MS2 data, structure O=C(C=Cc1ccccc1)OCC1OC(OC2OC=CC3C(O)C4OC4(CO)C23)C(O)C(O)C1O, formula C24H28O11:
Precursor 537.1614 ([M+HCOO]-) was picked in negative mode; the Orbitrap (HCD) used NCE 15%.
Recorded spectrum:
44.9978 → 10 (CHO2-), 127.0397 → 16 (C6H7O3-), 147.0448 → 100 (C9H7O2-), 163.0396 → 10 (C9H7O3-), 169.0503 → 24 (C8H9O4-), 181.0500 → 23 (C9H9O4-), 199.0606 → 68 (C9H11O5-), 491.1546 → 40 (C24H27O11-)
537.1600 → 18
